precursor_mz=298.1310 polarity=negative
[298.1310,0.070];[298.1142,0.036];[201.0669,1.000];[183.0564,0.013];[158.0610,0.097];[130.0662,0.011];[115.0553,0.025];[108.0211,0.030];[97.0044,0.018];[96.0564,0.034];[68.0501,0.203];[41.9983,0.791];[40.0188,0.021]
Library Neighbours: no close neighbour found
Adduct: [M-H]-
Neutral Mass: 299.1382
Formula: C15H17N5O2
Fragments: 201.0669 C11H9N2O2-, 158.0610 C10H8NO-, 96.0564 C4H6N3-, 41.9983 CNO-
Diagnostic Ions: 41.9983 = cyanate
Smiles: CCn1nncc1C(=O)N1Cc2ccccc2CC1C(N)=O
Instrument: Orbitrap ID-X, MSn scans merged into one pseudo-MS2
Collision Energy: merged NCE 15/20/40/60
